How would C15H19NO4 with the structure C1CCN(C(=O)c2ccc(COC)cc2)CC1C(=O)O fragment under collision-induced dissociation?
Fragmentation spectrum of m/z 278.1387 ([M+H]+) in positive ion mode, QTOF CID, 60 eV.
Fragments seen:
strong (>30%): 89.0391 [C7H5+]
medium (5-30%): 149.0605 [C9H9O2+]
weak (<5%): 91.0539 [C7H7+]
Collision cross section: 165.3
